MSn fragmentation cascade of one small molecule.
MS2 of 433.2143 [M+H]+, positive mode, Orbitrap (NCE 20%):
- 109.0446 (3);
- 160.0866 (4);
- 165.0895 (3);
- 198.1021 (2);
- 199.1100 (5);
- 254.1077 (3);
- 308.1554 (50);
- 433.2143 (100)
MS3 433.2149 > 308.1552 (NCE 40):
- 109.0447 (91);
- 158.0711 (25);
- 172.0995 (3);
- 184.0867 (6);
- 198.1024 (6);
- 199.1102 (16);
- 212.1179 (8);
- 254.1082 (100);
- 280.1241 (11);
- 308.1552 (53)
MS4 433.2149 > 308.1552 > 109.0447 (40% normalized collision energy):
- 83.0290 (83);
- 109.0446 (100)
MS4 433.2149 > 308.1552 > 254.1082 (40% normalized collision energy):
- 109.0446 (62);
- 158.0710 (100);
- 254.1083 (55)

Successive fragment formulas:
C24H26FN6O+ -(C5H7N3O)-> C19H19FN3+ -(C12H13N3)-> C7H6F+
C24H26FN6O+ -(C5H7N3O)-> C19H19FN3+ -(C4H6)-> C15H13FN3+
Formula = C24H25FN6O
Class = Benzimidazoles
Name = Mizolastine
Smiles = CN(c1nccc(=O)[nH]1)C1CCN(c2nc3ccccc3n2Cc2ccc(F)cc2)CC1
